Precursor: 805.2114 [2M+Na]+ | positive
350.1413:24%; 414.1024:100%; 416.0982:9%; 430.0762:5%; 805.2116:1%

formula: C17H18FN5O3S
instrument: Bruker timsTOF Pro 2
collision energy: stepped 20/40/60 eV
ccs: 266.4
